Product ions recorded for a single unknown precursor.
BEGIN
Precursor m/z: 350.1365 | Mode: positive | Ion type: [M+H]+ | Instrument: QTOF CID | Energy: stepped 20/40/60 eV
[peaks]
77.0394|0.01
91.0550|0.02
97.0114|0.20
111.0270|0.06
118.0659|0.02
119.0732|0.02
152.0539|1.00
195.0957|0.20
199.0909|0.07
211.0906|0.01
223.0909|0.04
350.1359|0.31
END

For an [M+H]+ ion, the uncharged species has mass 350.1365 - 1.0073 = 349.1292 Da.
Elemental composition C17H23N3OS2 (+2.8 ppm, RDBE 8), picked from 72 formulas within 10 ppm.
Main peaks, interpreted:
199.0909 C9H15N2OS+, loss of C8H9NS
195.0957 C10H15N2S+, loss of C7H9NOS
152.0539 C8H10NS+, loss of C9H14N2OS
111.0270 C6H7S+, loss of C11H17N3OS
97.0114 C5H5S+, loss of C12H19N3OS
Annotated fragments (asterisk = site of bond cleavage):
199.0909 *N(C)CC(=O)N(C)Cc1cccs1
195.0957 *CN(C)Cc1nc2c(s1)CCCC2
152.0539 *Cc1nc2c(s1)CCCC2
97.0114 *Cc1cccs1
Taken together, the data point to N-methyl-2-{methyl[(4,5,6,7-tetrahydro-1,3-benzothiazol-2-yl)methyl]amino}-N-[(thiophen-2-yl)methyl]acetamide (C17H23N3OS2; CN(CC(=O)N(C)Cc1cccs1)Cc1nc2c(s1)CCCC2).
